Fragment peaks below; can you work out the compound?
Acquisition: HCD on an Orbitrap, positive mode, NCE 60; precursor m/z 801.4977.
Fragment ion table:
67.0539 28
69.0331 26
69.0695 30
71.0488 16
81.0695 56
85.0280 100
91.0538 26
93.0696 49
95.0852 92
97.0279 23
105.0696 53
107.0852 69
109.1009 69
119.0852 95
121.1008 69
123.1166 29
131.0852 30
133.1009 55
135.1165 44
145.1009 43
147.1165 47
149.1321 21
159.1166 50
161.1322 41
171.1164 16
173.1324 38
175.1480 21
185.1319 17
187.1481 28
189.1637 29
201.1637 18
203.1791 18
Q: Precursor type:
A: [M+H]+
Q: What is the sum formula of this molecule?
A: C42H72O14
Q: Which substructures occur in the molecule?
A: alcohol, glycoside, steroid-type tetracycle
Q: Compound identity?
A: Mogroside II-A2
Q: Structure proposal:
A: CC(CCC(O)C(C)(C)O)C1CCC2(C)C3CC=C4C(CCC(OC5OC(COC6OC(CO)C(O)C(O)C6O)C(O)C(O)C5O)C4(C)C)C3(C)C(O)CC12C
